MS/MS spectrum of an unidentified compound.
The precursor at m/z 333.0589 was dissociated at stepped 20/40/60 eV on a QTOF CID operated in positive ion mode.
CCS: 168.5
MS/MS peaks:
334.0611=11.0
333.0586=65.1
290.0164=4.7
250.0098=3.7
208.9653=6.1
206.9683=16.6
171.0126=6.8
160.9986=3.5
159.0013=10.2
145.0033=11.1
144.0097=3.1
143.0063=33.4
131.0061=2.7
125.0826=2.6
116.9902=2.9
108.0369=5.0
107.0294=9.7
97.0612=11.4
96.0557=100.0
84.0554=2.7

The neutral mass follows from [M+H]+ as 333.0589 - 1.0073 = 332.0516 Da.
Of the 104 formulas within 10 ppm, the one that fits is C12H14ClFN4O2S (+1.9 ppm, RDBE 7).
Major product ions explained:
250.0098 C9H10ClFNO2S+, loss of C3H5N3
206.9683 C7H5ClFO2S+, loss of C5H10N4
143.0063 C7H5ClF+, loss of C5H10N4O2S
108.0369 C7H5F+, loss of C5H10ClN4O2S
107.0294 C7H4F+, loss of C5H11ClN4O2S
96.0557 C4H6N3+, loss of C8H9ClFNO2S
Taken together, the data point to Cc1cc(S(=O)(=O)N(C)Cc2ncnn2C)c(Cl)cc1F (C12H14ClFN4O2S).
